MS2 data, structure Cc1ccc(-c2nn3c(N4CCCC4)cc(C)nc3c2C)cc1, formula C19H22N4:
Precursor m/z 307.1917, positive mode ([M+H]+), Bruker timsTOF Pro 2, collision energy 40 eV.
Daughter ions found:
large (>30%)	190.135
medium (5-30%)	96.081, 148.088 [C8H10N3+], 307.193 [C19H23N4+]
small (<5%)	119.061, 162.103, 164.119, 188.118, 215.130 [C12H15N4+], 216.137 [C12H16N4+], 291.165
Collision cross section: 179.5
